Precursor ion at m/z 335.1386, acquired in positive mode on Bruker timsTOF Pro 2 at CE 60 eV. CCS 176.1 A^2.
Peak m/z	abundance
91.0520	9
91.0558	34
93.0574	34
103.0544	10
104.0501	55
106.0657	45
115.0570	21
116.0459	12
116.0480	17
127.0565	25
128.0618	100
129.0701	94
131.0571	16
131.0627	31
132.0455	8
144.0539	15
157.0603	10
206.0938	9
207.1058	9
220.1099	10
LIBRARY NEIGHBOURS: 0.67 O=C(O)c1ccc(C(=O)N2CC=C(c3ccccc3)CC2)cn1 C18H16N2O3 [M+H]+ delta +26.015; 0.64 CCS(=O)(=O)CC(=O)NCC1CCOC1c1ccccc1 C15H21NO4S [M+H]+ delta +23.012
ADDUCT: [M+H]+
CANDIDATE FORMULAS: C20H18N2O3 (-1.3 ppm), C17H19FN2O4 (-4.7 ppm), C9H21ClF2N6O3 (-5.5 ppm), C13H23N2O6P (+5.8 ppm); 65 CHNOPSFCl formulas within 10 ppm
FORMULA: C20H18N2O3
PRECURSOR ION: C20H19N2O3+
DIAGNOSTIC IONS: 91.0558 = benzyl/tropylium
SMILES: N#CCc1ccc(NC(=O)CC2(C(=O)O)Cc3ccccc3C2)cc1
